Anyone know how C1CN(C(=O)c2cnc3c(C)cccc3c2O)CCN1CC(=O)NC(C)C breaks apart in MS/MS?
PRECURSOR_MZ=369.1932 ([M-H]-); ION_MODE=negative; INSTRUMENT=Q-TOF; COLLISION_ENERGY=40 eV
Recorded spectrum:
mz 158.0612 intensity 13 (C10H8NO-)
mz 171.0691 intensity 12
mz 184.1457 intensity 10 (C9H18N3O-)
mz 270.1257 intensity 27 (C15H16N3O2-)
mz 282.1259 intensity 18 (C16H16N3O2-)
mz 284.1413 intensity 47 (C16H18N3O2-)
mz 369.1945 intensity 100 (C20H25N4O3-)
